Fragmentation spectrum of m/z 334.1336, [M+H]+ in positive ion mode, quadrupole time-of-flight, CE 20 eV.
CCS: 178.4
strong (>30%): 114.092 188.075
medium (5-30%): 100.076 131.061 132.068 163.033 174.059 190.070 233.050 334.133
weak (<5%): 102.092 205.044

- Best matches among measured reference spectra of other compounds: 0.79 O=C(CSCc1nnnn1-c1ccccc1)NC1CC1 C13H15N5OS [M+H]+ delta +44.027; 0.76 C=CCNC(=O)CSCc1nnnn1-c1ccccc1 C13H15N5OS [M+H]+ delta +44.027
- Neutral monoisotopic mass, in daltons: 333.1259
- MolecularFormula: C15H19N5O2S
- Write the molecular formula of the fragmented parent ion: C15H20N5O2S+
- Product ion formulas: 233.050 C10H9N4OS+, 188.075 C8H14NO2S+, 174.059 C7H12NO2S+, 114.092 C6H12NO+, 102.092 C5H12NO+, 100.076 C5H10NO+
- Which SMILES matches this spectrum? CC1CN(C(=O)CSCc2nnnn2-c2ccccc2)CCO1
